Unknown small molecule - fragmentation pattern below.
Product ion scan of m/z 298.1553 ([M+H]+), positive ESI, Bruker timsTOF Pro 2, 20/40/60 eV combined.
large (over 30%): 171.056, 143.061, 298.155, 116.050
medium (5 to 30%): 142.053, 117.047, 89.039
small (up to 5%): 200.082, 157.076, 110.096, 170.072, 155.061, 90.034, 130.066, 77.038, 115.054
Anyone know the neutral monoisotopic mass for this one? 297.1477. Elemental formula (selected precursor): C17H20N3O2+. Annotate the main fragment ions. 171.056 C10H7N2O+, 143.061 C9H7N2+, 142.053 C9H6N2+, 116.050 C8H6N+, 89.039 C7H5+. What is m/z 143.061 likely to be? C9H7N2+. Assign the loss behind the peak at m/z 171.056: C7H13NO. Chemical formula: C17H19N3O2. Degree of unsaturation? 10. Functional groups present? amide, benzene ring, pyrazole. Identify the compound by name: 1-{3-[3-(oxolan-3-yl)azetidine-1-carbonyl]phenyl}-1H-pyrazole. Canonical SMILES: C1C(C2CCOC2)CN1C(=O)c1cccc(-n2cccn2)c1.
